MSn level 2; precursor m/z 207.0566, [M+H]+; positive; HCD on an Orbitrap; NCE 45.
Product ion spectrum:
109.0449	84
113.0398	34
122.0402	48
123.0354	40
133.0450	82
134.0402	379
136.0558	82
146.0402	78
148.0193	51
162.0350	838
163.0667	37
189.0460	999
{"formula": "C10H7FN2O2", "smiles": "c1(C(=O)O)cn[nH]c1-c1ccc(F)cc1"}
